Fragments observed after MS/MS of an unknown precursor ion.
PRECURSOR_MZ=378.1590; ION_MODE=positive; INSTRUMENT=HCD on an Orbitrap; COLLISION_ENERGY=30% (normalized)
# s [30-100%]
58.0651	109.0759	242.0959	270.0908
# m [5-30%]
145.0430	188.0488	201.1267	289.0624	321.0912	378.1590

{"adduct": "[M+H]+", "formula": "C17H23N5O3S", "smiles": "CCn1cnc(S(=O)(=O)N2CCC(C(=O)Nc3ncccc3C)CC2)c1"}
